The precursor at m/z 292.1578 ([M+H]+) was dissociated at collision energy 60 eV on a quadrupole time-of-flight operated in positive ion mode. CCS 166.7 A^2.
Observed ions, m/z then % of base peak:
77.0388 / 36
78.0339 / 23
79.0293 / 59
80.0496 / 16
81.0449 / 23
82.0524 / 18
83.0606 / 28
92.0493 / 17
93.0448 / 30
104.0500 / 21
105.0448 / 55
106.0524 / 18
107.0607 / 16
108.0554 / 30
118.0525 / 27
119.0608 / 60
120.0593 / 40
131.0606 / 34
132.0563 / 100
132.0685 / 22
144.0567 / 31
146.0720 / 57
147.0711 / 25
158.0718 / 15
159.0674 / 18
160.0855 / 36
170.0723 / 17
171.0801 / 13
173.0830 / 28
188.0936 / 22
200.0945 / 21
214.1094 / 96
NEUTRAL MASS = 291.1495
FORMULA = C14H18FN5O
SMILES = Cc1ccn(-c2ccc(N3CCCC(F)(CO)C3)nn2)n1
